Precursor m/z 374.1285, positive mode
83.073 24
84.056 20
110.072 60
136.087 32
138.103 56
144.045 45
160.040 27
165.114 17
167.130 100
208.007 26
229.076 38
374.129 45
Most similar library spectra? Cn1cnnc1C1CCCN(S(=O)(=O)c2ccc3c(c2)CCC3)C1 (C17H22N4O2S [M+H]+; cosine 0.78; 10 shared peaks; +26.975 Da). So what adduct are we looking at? [M+H]+. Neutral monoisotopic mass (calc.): 373.1209. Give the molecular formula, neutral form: C17H19N5O3S. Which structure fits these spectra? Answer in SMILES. Cn1cnnc1C1CCCN(S(=O)(=O)c2ccc3[nH]c(=O)ccc3c2)C1. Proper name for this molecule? 6-{[3-(4-methyl-4H-1,2,4-triazol-3-yl)piperidin-1-yl]sulfonyl}-1,2-dihydroquinolin-2-one. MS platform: Bruker timsTOF Pro 2. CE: 40 eV. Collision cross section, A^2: 190.4.
